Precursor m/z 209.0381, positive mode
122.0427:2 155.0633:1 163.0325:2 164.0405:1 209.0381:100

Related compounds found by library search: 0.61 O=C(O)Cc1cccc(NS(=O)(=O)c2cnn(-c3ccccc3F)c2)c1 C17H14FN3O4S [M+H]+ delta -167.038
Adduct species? [M+H]+
Neutral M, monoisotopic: 208.0306
Formula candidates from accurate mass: C9H8N2O2S (+0.8 ppm), C9H5F5 (-1.5 ppm), C6H9FN2O3S (-4.7 ppm); 6 CHNOPSFCl formulas within 5 ppm
State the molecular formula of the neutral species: C9H8N2O2S
Key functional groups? carboxylic acid, benzene ring, thiazole
Translate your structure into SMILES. Nc1nc2ccc(CC(=O)O)cc2s1
Which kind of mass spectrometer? Orbitrap ID-X
CE: NCE 20%
